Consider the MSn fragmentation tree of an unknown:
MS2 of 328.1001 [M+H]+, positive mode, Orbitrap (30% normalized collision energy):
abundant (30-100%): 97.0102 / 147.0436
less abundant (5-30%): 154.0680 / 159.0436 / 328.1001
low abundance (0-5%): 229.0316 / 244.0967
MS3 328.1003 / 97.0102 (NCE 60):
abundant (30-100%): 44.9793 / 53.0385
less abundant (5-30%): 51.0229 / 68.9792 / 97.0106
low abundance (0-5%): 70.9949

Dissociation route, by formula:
C18H18NO3S+, minus C13H13NO3 gives C5H5S+
Q: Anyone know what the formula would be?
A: C18H17NO3S
Q: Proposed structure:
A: c1(=O)cc(C(=O)N(CCC)Cc2ccsc2)oc2ccccc12
